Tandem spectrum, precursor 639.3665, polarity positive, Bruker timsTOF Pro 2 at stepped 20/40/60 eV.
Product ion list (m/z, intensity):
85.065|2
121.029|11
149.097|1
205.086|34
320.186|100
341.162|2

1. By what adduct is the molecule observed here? [2M+H]+
2. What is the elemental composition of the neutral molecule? C18H25NO4
3. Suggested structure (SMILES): CC1(C)CN(C(=O)c2ccc(OCC3CCCO3)cc2)CCO1
